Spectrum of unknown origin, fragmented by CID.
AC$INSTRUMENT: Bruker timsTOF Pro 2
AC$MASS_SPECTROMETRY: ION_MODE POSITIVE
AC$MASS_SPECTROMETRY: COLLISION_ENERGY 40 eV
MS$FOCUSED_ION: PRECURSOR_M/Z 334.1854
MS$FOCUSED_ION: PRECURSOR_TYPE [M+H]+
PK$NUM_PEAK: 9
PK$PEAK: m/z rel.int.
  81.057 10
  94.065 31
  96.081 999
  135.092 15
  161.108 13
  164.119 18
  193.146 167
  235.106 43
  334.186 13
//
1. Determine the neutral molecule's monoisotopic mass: 333.1776
2. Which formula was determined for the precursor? C14H23F3N5O+
3. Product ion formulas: 235.106 C10H14F3N2O+, 96.081 C6H10N+, 94.065 C6H8N+
4. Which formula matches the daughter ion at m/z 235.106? C10H14F3N2O+
5. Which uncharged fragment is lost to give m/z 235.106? C4H9N3
6. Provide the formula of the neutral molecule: C14H22F3N5O
7. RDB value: 5
8. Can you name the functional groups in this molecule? amide, tertiary amine, piperidine, trifluoromethyl
9. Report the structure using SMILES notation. CCn1cnnc1C1CCN(CC(=O)N(C)CC(F)(F)F)CC1
10. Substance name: 2-[4-(4-ethyl-4H-1,2,4-triazol-3-yl)piperidin-1-yl]-N-methyl-N-(2,2,2-trifluoroethyl)acetamide
